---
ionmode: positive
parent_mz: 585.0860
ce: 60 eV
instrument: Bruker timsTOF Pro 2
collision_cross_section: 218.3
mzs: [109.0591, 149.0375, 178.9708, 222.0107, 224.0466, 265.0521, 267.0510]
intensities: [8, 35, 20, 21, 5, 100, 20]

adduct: [2M+H]+
formula: C9H13ClN4O3S
smiles: CC1C(=O)NCCN1S(=O)(=O)c1c(Cl)cnn1C
name: 4-[(4-chloro-1-methyl-1H-pyrazol-5-yl)sulfonyl]-3-methylpiperazin-2-one
